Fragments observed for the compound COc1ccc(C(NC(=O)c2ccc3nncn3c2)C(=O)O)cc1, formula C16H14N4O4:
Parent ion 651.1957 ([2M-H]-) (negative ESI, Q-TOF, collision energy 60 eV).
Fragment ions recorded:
281.1061 13 C15H13N4O2-
266.0814 100
249.0788 2 C14H9N4O-
248.0720 2
222.0678 3
148.0510 3 C7H6N3O-
118.0407 19 C6H4N3-
CCS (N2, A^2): 251.5
